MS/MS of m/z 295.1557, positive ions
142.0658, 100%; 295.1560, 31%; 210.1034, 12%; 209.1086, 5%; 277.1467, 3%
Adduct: [M+H]+
Neutral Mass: 294.1481
Candidate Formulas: C17H18N4O (+1.2 ppm), C13H23FO6 (+1.9 ppm), C16H22O5 (+5.8 ppm), C11H20F2N4O3 (-6.5 ppm), C11H23ClN4O3 (+8.7 ppm); 20 CHNOPSFCl formulas within 10 ppm
Formula: C17H18N4O
Fragments: 277.1467 C17H17N4+; 209.1086 C14H13N2+; 142.0658 C10H8N+
Neutral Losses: H2O (water) to 277.1467
Smiles: OC1CC(NCc2ccc3ncccc3c2)C1n1cccn1
Instrument: Bruker timsTOF Pro 2
Collision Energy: 20 eV
Ccs: 170.5
